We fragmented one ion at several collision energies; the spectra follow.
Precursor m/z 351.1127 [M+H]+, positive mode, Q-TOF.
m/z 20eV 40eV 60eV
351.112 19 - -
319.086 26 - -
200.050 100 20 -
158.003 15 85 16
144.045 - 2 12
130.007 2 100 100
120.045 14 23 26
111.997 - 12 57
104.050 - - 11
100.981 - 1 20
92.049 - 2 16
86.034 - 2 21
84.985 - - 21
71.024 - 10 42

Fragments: 319.086 C14H15N4O3S+; 158.003 C4H4N3O2S+; 144.045 C9H6NO+; 130.007 C3H4N3OS+; 120.045 C7H6NO+; 111.997 C3H2N3S+; 104.050 C7H6N+; 100.981 C2HN2OS+
Formula: C15H18N4O4S
Smiles: CCCn1c(O)nnc1SCC(=O)Nc1ccc(C(=O)OC)cc1
Name: methyl 4-{2-[(5-hydroxy-4-propyl-4H-1,2,4-triazol-3-yl)sulfanyl]acetamido}benzoate
